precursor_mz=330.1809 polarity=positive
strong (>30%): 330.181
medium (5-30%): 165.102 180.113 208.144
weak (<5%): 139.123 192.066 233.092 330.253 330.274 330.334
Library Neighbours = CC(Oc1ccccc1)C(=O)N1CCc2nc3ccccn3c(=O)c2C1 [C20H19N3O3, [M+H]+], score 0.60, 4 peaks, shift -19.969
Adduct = [M+H]+
Candidate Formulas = C16H25F2N3S (-0.3 ppm), C18H23N3O3 (-1.0 ppm), C10H27N5O5S (+1.0 ppm); 17 CHNOPSFCl formulas within 5 ppm
Formula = C18H23N3O3
Precursor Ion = C18H24N3O3+
Fragments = 208.144 C11H18N3O+, 180.113 C9H14N3O+, 165.102 C9H13N2O+
Rdbe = 9
Smiles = CCn1nc(C(C)C)cc1C(=O)N1CCOc2cc(O)ccc2C1
Instrument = Orbitrap ID-X
Collision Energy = NCE 20%
